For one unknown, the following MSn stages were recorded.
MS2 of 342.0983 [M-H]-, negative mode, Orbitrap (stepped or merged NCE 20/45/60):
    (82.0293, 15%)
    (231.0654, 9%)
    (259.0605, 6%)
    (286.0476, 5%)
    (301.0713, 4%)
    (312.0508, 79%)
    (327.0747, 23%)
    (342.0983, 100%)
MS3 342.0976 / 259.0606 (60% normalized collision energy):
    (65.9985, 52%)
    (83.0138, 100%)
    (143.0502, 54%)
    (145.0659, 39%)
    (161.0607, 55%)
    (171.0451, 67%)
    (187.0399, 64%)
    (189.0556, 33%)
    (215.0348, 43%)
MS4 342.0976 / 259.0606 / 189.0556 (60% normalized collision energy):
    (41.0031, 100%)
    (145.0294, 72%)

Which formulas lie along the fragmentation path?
C18H16NO6-, minus C4H5NO gives C14H11O5-, minus C3H2O2 gives C11H9O3-
Q: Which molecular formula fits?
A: C18H17NO6
Q: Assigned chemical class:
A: Benzenoids / Benzene and substituted derivatives
Q: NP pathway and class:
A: Polyketides > Aromatic polyketides > Usnic acid and derivatives
Q: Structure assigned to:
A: Usenamine A
Q: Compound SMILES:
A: C1(=O)C(=C(C)N)C(=O)C=C2Oc3c(C(C)=O)c(O)c(C)c(O)c3C12C
Q: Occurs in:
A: Dolichousnea longissima
